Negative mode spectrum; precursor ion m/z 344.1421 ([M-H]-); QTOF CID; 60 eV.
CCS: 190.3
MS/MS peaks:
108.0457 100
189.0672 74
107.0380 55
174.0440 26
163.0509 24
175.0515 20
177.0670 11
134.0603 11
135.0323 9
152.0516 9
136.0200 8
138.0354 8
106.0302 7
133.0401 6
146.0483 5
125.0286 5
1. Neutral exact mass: 345.1489
2. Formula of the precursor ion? C18H19FN3O3-
3. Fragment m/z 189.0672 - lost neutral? C8H10FNO
4. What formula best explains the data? C18H20FN3O3
5. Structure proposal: COc1cc(F)ccc1N1CCN(C(=O)c2c[nH]c(=O)cc2C)CC1
